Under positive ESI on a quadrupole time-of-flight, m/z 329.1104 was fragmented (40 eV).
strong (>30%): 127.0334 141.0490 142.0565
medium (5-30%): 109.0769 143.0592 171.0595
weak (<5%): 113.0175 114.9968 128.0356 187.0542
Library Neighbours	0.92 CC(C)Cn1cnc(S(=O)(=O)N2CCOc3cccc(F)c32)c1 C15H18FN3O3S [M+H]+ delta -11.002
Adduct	[M+H]+
Neutral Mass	328.1028
Candidate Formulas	C13H20N4O2S2 (+1.1 ppm), C9H20N4O7S (-6.5 ppm), C14H23Cl2FO3 (+7.0 ppm), C17H22ClFOS (-10.0 ppm); 73 CHNOPSFCl formulas within 10 ppm
Formula	C13H20N4O2S2
Groups	sulfonamide, imidazole, thiazole
Smiles	CCc1nc(NS(=O)(=O)c2cn(CC(C)C)cn2)sc1C
